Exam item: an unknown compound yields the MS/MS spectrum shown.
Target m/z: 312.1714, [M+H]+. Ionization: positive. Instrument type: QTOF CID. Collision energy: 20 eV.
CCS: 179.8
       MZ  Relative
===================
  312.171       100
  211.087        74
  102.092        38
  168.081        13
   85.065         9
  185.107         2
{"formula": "C18H21N3O2", "smiles": "C(NC(=O)NCC1CCCO1)(c1ccccc1)c1ccncc1", "name": "3-[(oxolan-2-yl)methyl]-1-[phenyl(pyridin-4-yl)methyl]urea"}
